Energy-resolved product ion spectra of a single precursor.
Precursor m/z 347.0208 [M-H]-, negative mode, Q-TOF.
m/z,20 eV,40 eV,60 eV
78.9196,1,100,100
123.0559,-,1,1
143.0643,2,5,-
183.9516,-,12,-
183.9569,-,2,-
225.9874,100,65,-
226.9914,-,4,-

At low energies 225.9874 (C9H9BrNO-) dominates the spectrum; 78.9196 (Br-) does so at high energies.
Annotate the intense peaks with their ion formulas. 225.9874 C9H9BrNO-, 183.9516 C7H5BrO-, 78.9196 Br-. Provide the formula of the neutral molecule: C13H15BrF2N2O2. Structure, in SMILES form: CC(F)(F)CNC(=O)N1CCOc2cc(Br)ccc2C1.
